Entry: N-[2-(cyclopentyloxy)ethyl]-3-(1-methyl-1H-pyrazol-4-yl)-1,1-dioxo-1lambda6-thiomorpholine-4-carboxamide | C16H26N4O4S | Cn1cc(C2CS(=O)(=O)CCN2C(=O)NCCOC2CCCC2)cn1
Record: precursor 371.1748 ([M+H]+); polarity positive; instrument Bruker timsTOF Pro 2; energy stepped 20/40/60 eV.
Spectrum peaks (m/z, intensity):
{83.0606, 33} <C4H7N2+>; {88.0395, 18} <C3H6NO2+>; {108.0685, 22} <C6H8N2+>; {109.0763, 44} <C6H9N2+>; {134.0276, 100} <C4H8NO2S+>; {216.0807, 56}; {285.1017, 26} <C11H17N4O3S+>; {303.1122, 19} <C11H19N4O4S+>
